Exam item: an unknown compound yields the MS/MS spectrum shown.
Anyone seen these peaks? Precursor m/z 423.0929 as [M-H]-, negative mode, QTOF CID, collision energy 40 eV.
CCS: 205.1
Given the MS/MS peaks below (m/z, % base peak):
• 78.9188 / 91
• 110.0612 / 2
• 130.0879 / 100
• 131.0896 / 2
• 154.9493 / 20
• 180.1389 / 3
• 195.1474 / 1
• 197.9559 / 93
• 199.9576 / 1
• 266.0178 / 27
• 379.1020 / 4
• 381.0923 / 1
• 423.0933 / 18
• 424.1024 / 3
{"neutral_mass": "424.0998", "precursor_ion": "C19H24BrN2O4-", "fragments": "266.0178 C12H13BrNO-; 197.9559 C7H5BrNO-; 154.9493 C6H4Br-; 130.0879 C6H12NO2-; 78.9188 Br-", "diagnostic_ions": "78.9188 = bromide", "formula": "C19H25BrN2O4", "rdbe": "8", "groups": "carboxylic acid, amide, benzene ring, piperidine, aryl bromide", "smiles": "C(C)(CCC)(NC(=O)C1CCN(C(=O)c2ccc(Br)cc2)CC1)C(=O)O"}
